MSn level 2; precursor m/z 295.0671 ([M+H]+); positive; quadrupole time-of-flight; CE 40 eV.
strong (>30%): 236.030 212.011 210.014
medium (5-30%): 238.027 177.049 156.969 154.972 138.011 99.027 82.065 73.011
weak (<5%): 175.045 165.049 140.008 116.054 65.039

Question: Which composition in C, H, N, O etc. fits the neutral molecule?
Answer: C14H15ClN2OS
Question: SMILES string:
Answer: N(C(C)=O)C(C)c1sc(-c2ccc(Cl)cc2)nc1C
